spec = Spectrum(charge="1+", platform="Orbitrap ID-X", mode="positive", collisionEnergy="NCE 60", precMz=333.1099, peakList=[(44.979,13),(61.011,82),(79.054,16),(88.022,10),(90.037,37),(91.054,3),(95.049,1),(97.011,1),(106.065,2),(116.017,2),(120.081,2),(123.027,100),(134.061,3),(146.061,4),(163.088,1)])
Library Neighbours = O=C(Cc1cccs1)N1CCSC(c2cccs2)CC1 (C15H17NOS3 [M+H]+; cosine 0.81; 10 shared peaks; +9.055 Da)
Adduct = [M+H]+
Formula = C17H20N2OS2
Rdbe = 9
Smiles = Cc1ccccc1NC(=O)N1CCSC(c2cccs2)CC1
